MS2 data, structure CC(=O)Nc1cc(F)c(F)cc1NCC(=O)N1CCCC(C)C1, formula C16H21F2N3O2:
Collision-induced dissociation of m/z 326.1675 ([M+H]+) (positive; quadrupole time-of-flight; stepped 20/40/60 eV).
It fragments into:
over 30% at m/z 308.1574 [C16H20F2N3O+].
5 to 30% at m/z 98.0968 [C6H12N+] 100.1122 [C6H14N+] 112.1125 [C7H14N+] 130.0469 [C6H6F2N+] 157.0578 [C7H7F2N2+] 181.0574 [C9H7F2N2+].
up to 5% at m/z 110.0409.
